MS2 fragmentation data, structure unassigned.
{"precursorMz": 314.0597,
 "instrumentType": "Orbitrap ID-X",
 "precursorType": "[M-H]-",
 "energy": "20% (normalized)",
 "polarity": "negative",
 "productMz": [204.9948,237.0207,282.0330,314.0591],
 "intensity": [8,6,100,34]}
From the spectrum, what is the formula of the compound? C15H13N3O3S. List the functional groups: methoxy, carbamate, benzene ring, imidazole. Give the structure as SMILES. COC(=O)Nc1nc2ccc([S+]([O-])c3ccccc3)cc2[nH]1.
